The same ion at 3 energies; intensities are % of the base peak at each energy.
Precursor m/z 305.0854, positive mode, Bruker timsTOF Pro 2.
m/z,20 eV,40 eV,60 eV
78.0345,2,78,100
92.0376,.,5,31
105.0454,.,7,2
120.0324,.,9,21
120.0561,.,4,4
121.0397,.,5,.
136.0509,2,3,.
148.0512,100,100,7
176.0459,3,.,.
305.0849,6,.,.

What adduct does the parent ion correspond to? [M+H]+
What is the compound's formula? C14H10F2N4O2
What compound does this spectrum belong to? N-(2,5-difluorophenyl)-2-{3-oxo-2H,3H-[1,2,4]triazolo[4,3-a]pyridin-2-yl}acetamide
Top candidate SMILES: O=C(Cn1nc2ccccn2c1=O)Nc1cc(F)ccc1F
